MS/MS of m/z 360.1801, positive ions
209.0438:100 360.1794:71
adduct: [M+Na]+
formula: C19H23N5O
fragments: 209.0438 C9H6N4NaO+
groups: urea; pyridine; pyrazole
name: 1-(adamantan-1-yl)-3-[2-(1H-pyrazol-1-yl)pyridin-3-yl]urea
smiles: O=C(Nc1cccnc1-n1cccn1)NC12CC3CC(CC(C3)C1)C2
instrument: Bruker timsTOF Pro 2
collision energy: 20/40/60 eV combined
ccs: 189.5
